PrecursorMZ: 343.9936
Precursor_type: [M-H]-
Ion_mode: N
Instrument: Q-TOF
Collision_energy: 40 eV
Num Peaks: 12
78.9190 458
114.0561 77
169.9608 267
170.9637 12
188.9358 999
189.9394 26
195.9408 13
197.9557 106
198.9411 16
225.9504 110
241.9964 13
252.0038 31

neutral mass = 345.0012
precursor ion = C13H12BrFNO4-
fragments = 225.9504 C8H5BrNO2-; 197.9557 C7H5BrNO-; 188.9358 C6H3BrFO-; 114.0561 C5H8NO2-; 78.9190 Br-
diagnostic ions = 78.9190 = bromide
formula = C13H13BrFNO4
rdbe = 7
groups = carboxylic acid, amide, benzene ring, pyrrolidine, aryl fluoride, aryl bromide
smiles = O=C(O)C1CCN(C(=O)COc2ccc(Br)cc2F)C1
